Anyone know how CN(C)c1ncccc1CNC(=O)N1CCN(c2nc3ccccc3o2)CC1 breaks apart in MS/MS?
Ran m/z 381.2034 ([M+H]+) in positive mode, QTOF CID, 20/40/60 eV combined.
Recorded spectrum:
92.0500 / 23 "C6H6N+", 108.0687 / 2 "C6H8N2+", 123.0924 / 30 "C7H11N2+", 135.0925 / 93 "C8H11N2+", 161.0718 / 4 "C9H9N2O+", 178.0985 / 100 "C9H12N3O+", 204.1141 / 33 "C11H14N3O+", 230.0935 / 16 "C12H12N3O2+", 259.1200 / 3 "C13H15N4O2+", 381.2047 / 25 "C20H25N6O2+"
